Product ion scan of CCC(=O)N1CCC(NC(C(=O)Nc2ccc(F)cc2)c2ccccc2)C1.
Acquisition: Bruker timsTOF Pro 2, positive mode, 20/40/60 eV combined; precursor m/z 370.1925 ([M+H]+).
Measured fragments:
```text
91.055,16 [C7H7+]
95.030,9 [C6H4F+]
122.041,26 [C7H5FN+]
126.092,8 [C7H12NO+]
143.119,14 [C7H15N2O+]
150.036,43 [C8H5FNO+]
158.097,7
175.124,22
200.088,52 [C13H11FN+]
228.083,13 [C14H11FNO+]
231.150,100
370.194,39 [C21H25FN3O2+]
```
